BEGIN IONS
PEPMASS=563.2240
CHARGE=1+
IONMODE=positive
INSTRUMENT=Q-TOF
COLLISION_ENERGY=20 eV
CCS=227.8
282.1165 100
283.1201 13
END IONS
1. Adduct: [2M+H]+
2. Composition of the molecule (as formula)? C14H19NO3S
3. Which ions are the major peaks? 282.1165 C14H20NO3S+
4. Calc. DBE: 6
